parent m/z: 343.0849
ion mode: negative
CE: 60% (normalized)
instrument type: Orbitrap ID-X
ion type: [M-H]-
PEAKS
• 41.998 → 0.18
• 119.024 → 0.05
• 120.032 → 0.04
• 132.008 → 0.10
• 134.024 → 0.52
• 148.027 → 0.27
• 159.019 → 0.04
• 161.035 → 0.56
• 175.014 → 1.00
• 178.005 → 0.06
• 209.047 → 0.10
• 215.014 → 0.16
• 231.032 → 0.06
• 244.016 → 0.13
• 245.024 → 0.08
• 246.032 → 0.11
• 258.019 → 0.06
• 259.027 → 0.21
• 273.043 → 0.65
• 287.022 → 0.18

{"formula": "C18H17ClN2O3", "fragments": "273.043 C14H10ClN2O2-, 175.014 C8H3N2O3-, 161.035 C8H5N2O2-, 148.027 C7H4N2O2-, 134.024 C7H4NO2-", "groups": "amide, lactam, benzene ring, aryl chloride", "smiles": "CC1(C)COc2cc(NC(=O)c3cccc(Cl)c3)ccc2NC1=O"}
